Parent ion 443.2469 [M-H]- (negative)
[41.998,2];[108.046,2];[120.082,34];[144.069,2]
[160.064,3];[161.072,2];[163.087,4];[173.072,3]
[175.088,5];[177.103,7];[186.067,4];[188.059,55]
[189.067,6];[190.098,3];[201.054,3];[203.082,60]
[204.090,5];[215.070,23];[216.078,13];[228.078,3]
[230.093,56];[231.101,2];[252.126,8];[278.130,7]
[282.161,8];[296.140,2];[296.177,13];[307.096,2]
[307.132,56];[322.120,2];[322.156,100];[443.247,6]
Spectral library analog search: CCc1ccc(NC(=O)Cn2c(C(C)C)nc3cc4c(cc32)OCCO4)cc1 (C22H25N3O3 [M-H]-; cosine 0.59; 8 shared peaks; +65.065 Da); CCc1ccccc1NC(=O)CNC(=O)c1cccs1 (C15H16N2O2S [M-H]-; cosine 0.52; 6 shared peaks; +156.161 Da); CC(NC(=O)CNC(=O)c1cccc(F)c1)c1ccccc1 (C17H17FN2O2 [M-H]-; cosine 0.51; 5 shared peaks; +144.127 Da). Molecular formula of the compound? C27H32N4O2. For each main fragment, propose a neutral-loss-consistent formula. 322.156 C19H20N3O2-; 307.132 C18H17N3O2-; 203.082 C11H11N2O2-. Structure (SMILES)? Cc1ccc(NC(=O)Cn2c(C(C)C)nc3c(c2=O)CN(Cc2ccccc2)CC3)cc1C. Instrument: Orbitrap ID-X, MSn scans merged into one pseudo-MS2. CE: NCE 20/30/40/60 merged.
